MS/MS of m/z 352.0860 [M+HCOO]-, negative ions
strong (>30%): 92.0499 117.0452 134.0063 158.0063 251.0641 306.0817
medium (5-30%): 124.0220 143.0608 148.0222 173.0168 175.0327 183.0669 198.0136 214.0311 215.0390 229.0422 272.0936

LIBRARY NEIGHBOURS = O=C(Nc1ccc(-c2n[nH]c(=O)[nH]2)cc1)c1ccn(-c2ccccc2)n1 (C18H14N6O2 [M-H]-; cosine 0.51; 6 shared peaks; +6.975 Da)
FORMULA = C16H13N5S
FRAGMENTS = 306.0817 C16H12N5S-; 215.0390 C10H7N4S-; 134.0063 C7H4NS-; 92.0499 C6H6N-
GROUPS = aniline nitrogen; benzene ring; pyrazole; thiazole
SMILES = c1cccc(Nc2n[nH]c(N)c2-c2nc3ccccc3s2)c1
INSTRUMENT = Orbitrap ID-X
COLLISION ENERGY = NCE 60
